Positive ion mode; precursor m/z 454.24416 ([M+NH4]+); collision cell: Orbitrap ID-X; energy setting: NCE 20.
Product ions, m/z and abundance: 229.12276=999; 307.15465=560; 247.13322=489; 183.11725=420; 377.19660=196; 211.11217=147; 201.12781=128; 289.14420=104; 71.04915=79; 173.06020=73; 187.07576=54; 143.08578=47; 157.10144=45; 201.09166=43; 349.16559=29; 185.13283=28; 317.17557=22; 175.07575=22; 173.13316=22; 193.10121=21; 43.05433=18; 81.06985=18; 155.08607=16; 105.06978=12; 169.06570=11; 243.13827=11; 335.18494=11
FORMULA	C23H32O8
CLASS	Prenol lipids / Terpene lactones
GROUPS	ester, lactone
SMILES	C=C1C(=O)OC2CC(COC(=O)C(C)C)=C(C(C)CCCOC(C)=O)C(OC(C)=O)C12
REPORTED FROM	Eriophyllum lanatum
